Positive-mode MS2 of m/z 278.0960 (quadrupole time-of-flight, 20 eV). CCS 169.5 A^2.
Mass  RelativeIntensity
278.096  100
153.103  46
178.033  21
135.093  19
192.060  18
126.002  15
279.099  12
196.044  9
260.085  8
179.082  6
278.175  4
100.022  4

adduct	[M+H]+
neutral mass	277.0885
fragments	260.085 C13H14N3OS+; 196.044 C9H10NO2S+; 192.060 C9H10N3S+; 179.082 C9H11N2O2+; 178.033 C9H8NOS+; 153.103 C8H13N2O+; 135.093 C8H11N2+; 126.002 C5H4NOS+
neutral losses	H2O (water) to 260.085
formula	C13H15N3O2S
rdbe	8
name	(2S,3S)-2-(1-methyl-1H-pyrazol-4-yl)-N-(thiophen-3-yl)oxolane-3-carboxamide
smiles	Cn1cc(C2OCCC2C(=O)Nc2ccsc2)cn1
